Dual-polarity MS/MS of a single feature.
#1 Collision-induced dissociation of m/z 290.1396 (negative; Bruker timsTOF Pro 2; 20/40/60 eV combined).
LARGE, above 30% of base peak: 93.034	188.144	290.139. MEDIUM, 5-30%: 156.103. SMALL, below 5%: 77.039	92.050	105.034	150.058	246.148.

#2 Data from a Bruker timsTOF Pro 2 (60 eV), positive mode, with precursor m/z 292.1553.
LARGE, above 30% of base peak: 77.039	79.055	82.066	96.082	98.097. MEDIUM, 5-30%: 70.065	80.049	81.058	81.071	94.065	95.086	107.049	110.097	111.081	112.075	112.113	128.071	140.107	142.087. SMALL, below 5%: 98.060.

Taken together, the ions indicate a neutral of 291.1469 from 290.1396 as [M-H]-, 291.1480 from 292.1553 as [M+H]+.
Q: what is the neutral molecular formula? C16H21NO4. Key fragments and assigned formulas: from the [M+H]+ precursor, 98.097 C6H12N+; 96.082 C6H10N+; 82.066 C5H8N+; 79.055 C6H7+; 77.039 C6H5+. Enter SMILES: O=C(O)CC1CCCN(C(=O)COc2ccccc2)CC1.
